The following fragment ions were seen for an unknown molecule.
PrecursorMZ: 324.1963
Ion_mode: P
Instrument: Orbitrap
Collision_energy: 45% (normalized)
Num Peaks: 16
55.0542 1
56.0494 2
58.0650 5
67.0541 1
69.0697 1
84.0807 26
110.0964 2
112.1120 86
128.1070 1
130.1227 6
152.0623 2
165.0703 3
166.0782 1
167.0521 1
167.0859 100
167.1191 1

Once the [M+H]+ adduct is accounted for, M = 324.1963 - 1.0073 = 323.1890 Da.
5 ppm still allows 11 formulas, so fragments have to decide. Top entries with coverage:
C12H27FN5O2P +1.2 ppm, 98%
C21H25NO2 +1.5 ppm, 99%
C18H26FNO3 -2.0 ppm, 55%
C11H23F2N7O2 +2.8 ppm, 98%
C13H29N3O4S +3.5 ppm, 55%
Final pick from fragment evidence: C21H25NO2, at +1.5 ppm, RDBE 10.
The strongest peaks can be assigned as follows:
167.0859 C13H11+, loss of C8H15NO2
165.0703 C13H9+, loss of C8H17NO2
130.1227 C7H16NO+, loss of C14H10O
112.1120 C7H14N+, loss of C14H12O2
84.0807 C5H10N+, loss of C16H16O2; tetrahydropyridinium (piperidine type)
58.0650 C3H8N+, loss of C18H18O2
Likely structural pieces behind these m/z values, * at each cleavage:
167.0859 *C(c1ccccc1)c1ccccc1
165.0703 *C(c1ccccc1)c1ccccc1
130.1227 *OC1CCCN(CC)C1
112.1120 *C1CCCN(CC)C1
Result: piperidolate | C21H25NO2 | c1ccccc1C(C(=O)OC1CCCN(CC)C1)c1ccccc1
Which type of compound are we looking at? Diphenylmethanes
